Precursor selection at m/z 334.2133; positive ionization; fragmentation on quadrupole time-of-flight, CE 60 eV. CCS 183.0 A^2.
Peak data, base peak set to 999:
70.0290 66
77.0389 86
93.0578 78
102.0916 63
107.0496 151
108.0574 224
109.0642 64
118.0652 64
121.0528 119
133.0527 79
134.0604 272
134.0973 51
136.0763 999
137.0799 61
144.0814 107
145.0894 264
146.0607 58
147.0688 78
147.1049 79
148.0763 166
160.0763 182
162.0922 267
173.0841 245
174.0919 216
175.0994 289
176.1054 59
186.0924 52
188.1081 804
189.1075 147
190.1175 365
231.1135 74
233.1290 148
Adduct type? [M+H]+. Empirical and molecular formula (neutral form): C18H27N3O3. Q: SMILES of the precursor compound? COc1cccc(N2CCC(CNC(=O)N3CCOC(C)C3)C2)c1. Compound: N-{[1-(3-methoxyphenyl)pyrrolidin-3-yl]methyl}-2-methylmorpholine-4-carboxamide.
